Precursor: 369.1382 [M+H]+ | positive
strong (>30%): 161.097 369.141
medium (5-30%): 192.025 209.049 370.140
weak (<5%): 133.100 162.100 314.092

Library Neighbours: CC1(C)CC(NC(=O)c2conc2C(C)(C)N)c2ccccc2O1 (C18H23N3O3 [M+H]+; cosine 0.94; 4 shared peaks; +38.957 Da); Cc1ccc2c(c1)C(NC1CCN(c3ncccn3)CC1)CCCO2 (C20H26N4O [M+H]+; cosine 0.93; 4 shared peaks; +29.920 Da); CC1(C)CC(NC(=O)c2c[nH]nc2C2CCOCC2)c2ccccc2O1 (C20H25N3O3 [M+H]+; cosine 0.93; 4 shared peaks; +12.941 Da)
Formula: C19H20N4O2S
Fragments: 209.049 C8H9N4OS+; 192.025 C8H6N3OS+; 161.097 C11H13O+
Smiles: Cn1cc(-c2nc(C(=O)NC3CC(C)(C)Oc4ccccc43)cs2)cn1
Name: N-(2,2-dimethyl-3,4-dihydro-2H-1-benzopyran-4-yl)-2-(1-methyl-1H-pyrazol-4-yl)-1,3-thiazole-4-carboxamide
Instrument: Bruker timsTOF Pro 2
Collision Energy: 20 eV
Ccs: 276.2
